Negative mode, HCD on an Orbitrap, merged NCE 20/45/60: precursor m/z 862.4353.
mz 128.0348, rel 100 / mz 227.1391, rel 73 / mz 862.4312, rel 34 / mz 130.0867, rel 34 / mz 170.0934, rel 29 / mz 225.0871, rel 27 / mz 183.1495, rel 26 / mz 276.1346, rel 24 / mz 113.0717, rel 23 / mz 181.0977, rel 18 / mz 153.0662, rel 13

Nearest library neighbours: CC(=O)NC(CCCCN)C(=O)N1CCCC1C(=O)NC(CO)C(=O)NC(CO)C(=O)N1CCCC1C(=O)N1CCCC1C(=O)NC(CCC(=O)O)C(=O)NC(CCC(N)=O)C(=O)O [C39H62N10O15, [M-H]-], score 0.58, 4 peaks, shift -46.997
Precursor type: [M-H]-
Formula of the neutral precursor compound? C44H61N7O11
Peak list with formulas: 276.1346 C14H18N3O3-, 227.1391 C11H19N2O3-, 183.1495 C10H19N2O-, 181.0977 C9H13N2O2-, 130.0867 C6H12NO2-
Degree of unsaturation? 18
So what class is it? Carboxylic acids and derivatives / Amino acids, peptides, and analogues
Structure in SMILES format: CCC(C)C(NC(=O)C1CCCN1C(=O)C(CCC(=O)O)NC(=O)C(NC(=O)C(Cc1ccccc1)NC(=O)C1CCCN1C(=O)C(N)Cc1ccc(O)cc1)C(C)C)C(=O)O
Proper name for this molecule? H-Tyr-Pro-Phe-Val-Glu-Pro-Ile-OH
